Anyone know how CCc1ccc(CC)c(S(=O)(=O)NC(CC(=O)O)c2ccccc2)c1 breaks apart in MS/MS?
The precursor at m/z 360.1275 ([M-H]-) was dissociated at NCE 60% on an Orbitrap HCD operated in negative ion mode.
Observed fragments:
Large [over 30%] at m/z 78.973 [HNO2S-]	79.980 [H2NO2S-]	212.074 [C10H14NO2S-].
Medium [5 to 30%] at m/z 59.013 [C2H3O2-]	61.970 [NOS-]	63.962 [O2S-]	77.965 [NO2S-]	148.113.
